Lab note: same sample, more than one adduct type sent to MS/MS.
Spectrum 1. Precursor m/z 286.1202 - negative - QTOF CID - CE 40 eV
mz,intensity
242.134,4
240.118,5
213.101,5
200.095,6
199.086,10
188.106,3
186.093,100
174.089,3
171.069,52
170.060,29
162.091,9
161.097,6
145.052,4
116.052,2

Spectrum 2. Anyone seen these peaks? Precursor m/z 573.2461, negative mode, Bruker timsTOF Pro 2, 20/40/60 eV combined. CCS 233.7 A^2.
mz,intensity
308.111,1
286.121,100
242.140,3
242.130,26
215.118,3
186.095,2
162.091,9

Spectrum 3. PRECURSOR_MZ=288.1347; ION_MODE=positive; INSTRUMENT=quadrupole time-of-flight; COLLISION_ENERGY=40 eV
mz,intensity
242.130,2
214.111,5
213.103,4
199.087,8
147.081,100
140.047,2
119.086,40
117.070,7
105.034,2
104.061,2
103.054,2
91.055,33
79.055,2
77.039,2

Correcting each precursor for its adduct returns 287.1275 from 286.1202 as [M-H]-; 287.1267 from 573.2461 as [2M-H]-; 287.1274 from 288.1347 as [M+H]+.
Q: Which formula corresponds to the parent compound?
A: C15H17N3O3
Q: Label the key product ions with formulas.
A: from the [M+H]+ precursor, 199.087 C12H11N2O+, 147.081 C10H11O+, 119.086 C9H11+, 117.070 C9H9+, 91.055 C7H7+
Q: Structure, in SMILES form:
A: CC(C)c1cccc(C(=O)Nc2cnn(CC(=O)O)c2)c1
